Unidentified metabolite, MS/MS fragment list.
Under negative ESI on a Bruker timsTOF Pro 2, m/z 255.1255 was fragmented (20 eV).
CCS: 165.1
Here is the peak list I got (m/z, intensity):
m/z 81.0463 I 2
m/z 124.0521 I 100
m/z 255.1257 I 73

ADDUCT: [M-H]-
FORMULA: C14H16N4O
GROUPS: amide, primary amine, benzene ring, imidazole
SMILES: Cc1[nH]cnc1C(=O)NC1Cc2ccccc2C1N
